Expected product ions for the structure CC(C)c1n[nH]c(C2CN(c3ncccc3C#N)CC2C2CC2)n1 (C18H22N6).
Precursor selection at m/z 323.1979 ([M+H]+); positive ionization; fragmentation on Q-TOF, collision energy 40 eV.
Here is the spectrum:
strong (>30%): 192.1501 [C11H18N3+] 150.1031 [C8H12N3+] 132.0564 [C7H6N3+] 170.0719 [C10H8N3+] 138.1033 [C7H12N3+] 204.1499 [C12H18N3+]
medium (5-30%): 212.1192 [C13H14N3+] 112.0875 [C5H10N3+]
